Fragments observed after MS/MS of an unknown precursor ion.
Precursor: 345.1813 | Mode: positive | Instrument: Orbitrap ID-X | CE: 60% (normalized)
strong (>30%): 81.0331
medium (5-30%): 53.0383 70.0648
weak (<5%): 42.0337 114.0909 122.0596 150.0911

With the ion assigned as [M+H]+, the free molecule has mass 345.1813 - 1.0073 = 344.1740.
Got 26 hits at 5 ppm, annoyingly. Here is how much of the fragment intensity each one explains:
C12H24N8O2S -0.8 ppm, 100%
C19H24N2O4 +1.2 ppm, 100%
C16H25FN2O5 -2.1 ppm, 100%
Tie-break: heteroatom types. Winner C19H24N2O4 (+1.2 ppm, RDBE 9); runner-up C12H24N8O2S needs more element kinds.
Observed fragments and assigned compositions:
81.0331 C5H5O+, loss of C14H20N2O3
70.0648 C4H8N+, loss of C15H17NO4
53.0383 C4H5+, loss of C15H20N2O4
Structure: CCOc1ccccc1NC(=O)N(Cc1ccco1)C1CCOCC1 (C19H24N2O4).
